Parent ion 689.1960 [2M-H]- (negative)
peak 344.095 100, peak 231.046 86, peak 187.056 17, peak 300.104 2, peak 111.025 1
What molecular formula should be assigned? C18H16FNO5. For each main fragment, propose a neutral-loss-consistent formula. 187.056 C12H8FO-. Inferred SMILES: O=C(O)C1COCCN1C(=O)c1ccc(Oc2cccc(F)c2)cc1. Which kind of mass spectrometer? Bruker timsTOF Pro 2. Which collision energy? stepped 20/40/60 eV. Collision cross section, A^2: 250.0.
